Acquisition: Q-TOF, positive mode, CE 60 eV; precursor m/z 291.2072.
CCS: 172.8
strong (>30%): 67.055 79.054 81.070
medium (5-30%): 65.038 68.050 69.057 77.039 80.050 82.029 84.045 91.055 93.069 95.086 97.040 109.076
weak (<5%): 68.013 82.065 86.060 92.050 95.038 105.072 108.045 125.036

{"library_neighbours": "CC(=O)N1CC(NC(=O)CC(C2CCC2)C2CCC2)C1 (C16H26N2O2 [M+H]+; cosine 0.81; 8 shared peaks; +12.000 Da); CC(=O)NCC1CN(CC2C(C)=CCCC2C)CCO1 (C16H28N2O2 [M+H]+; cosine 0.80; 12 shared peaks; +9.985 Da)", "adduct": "[M+H]+", "formula": "C17H26N2O2", "precursor_ion": "C17H27N2O2+", "fragments": "81.070 C6H9+, 79.054 C6H7+, 77.039 C6H5+, 68.050 C4H6N+, 67.055 C5H7+", "smiles": "N#CCC1(O)CCN(C(=O)CC(C2CCC2)C2CCC2)C1", "name": "2-[1-(3,3-dicyclobutylpropanoyl)-3-hydroxypyrrolidin-3-yl]acetonitrile"}
